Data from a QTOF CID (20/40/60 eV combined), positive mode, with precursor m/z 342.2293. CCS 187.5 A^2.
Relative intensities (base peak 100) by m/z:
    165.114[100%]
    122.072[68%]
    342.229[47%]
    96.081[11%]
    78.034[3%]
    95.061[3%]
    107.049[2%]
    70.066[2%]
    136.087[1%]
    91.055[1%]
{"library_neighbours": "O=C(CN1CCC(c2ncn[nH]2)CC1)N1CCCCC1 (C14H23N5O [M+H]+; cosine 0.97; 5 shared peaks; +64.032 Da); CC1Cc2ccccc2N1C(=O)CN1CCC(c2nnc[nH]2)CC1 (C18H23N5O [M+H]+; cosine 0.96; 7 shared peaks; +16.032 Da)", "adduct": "[M+H]+", "neutral_mass": "341.2216", "formula": "C19H27N5O", "groups": "amide; tertiary amine; benzene ring; piperidine", "smiles": "CC(C)N(Cc1ccccc1)C(=O)CN1CCC(c2nnc[nH]2)CC1"}
